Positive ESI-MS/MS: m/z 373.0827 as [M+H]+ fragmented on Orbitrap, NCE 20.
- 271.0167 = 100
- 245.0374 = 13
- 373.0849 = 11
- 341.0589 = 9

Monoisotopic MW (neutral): 372.0755. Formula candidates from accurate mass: C16H15F3N2O3S (-0.3 ppm), C21H18ClFOS (+0.9 ppm), C21H12N2O5 (+2.2 ppm), C14H10ClFN10 (-2.2 ppm), C19H9FN6O2 (-4.5 ppm); 83 CHNOPSFCl formulas within 5 ppm. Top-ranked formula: C16H15F3N2O3S. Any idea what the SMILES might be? CCC(C(=O)Nc1nc(-c2c(F)cc(F)cc2F)c(C)s1)C(=O)OC.
